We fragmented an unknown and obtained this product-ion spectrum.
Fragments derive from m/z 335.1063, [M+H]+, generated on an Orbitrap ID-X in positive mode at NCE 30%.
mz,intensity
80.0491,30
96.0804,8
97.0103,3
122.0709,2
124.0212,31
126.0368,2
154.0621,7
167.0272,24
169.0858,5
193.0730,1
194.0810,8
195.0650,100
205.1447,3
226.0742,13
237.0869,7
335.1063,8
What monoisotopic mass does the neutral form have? 334.0987
Deduce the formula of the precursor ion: C16H19N2O4S+
Annotate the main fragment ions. 195.0650 C10H11O4+; 167.0272 C7H7N2OS+; 124.0212 C6H6NS+
The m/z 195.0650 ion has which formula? C10H11O4+
To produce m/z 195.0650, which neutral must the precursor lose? C6H8N2S
Which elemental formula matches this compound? C16H18N2O4S
Functional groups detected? amide; methoxy; benzene ring; thiophene
Output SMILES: COc1cc(C(=O)NN=Cc2ccsc2C)cc(OC)c1OC
Which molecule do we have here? 3,4,5-trimethoxy-N'-[(2-methyl-3-thienyl)methylene]benzohydrazide
